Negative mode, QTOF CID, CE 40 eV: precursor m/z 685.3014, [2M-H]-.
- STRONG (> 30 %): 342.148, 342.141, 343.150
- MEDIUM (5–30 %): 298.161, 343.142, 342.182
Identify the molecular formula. C18H21N3O4
